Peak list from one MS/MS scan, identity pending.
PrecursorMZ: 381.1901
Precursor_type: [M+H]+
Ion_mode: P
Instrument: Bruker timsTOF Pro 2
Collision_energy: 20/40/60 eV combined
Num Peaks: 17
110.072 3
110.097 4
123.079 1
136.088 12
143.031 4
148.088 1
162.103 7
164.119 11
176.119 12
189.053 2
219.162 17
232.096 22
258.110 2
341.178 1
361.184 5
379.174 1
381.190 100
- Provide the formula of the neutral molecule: C19H23F3N4O
- Propose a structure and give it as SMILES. FC(F)(F)c1ccccc1OCCN1CCCC(c2nnc3n2CCC3)C1
